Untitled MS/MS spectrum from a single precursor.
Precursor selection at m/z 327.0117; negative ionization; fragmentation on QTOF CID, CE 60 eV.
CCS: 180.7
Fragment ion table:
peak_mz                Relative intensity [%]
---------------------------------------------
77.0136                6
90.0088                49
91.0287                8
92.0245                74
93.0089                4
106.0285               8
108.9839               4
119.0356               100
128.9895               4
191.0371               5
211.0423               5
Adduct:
[M-H]-
What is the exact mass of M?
328.0197
Composition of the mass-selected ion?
C12H9ClFN4O2S-
Major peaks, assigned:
119.0356 C5H3N4-, 92.0245 C4H2N3-, 90.0088 C4N3-
Composition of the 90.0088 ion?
C4N3-
From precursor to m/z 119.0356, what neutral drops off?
C7H6ClFO2S
Neutral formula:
C12H10ClFN4O2S
Degree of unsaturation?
9
Does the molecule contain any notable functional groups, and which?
nitrile, sulfonamide, benzene ring, pyrazole, aryl fluoride, aryl chloride
Structure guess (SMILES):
C(c1ccc(Cl)c(F)c1)S(=O)(=O)Nc1nn(C)cc1C#N
